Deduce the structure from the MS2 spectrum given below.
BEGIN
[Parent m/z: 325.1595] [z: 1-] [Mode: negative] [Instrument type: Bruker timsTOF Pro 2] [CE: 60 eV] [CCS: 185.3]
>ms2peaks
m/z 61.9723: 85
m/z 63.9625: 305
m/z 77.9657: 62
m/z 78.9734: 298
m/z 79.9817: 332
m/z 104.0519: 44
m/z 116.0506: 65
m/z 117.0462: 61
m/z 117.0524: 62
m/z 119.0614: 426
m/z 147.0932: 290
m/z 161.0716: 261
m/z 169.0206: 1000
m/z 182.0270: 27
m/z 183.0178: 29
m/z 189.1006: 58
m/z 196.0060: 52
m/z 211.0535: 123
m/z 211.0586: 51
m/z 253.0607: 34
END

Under [M-H]-, neutral M equals 325.1595 + 1.0073 = 326.1668 Da.
Candidates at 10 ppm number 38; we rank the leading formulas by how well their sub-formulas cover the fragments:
C16H26N2O3S +1.1 ppm, 90%
C10H27N6O2PS +4.3 ppm, 72%
C12H22N8OS +9.3 ppm, 67%
Formula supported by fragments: C16H26N2O3S, +1.1 ppm, RDBE 5.
Fragments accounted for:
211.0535 C9H11N2O2S-, loss of C7H14O
169.0206 C7H7NO2S-, loss of C9H18NO
79.9817 H2NO2S-, loss of C16H23NO
78.9734 HNO2S-, loss of C16H24NO
63.9625 O2S-, loss of C16H25N2O
Give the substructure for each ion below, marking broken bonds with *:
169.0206 *Cc1ccc(S(N)(=O)=O)cc1
79.9817 *S(N)(=O)=O
78.9734 *S(N)(=O)=O
So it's CCC(CC)CN(CC)C(=O)Cc1ccc(S(N)(=O)=O)cc1, which fits C16H26N2O3S.
